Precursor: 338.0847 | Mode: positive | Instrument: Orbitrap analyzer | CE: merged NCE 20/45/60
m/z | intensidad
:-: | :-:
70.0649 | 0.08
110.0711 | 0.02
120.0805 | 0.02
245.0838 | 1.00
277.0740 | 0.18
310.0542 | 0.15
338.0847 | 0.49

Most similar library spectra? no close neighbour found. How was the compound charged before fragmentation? [M+H]+. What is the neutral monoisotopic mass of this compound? 337.0773. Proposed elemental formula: C19H15NO3S. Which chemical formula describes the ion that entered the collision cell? C19H16NO3S+. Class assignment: Naphthalenes. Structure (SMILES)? CCS(=O)(=O)c1ccc2oc(-c3ccc4ccccc4c3)nc2c1. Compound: Ezutromid.
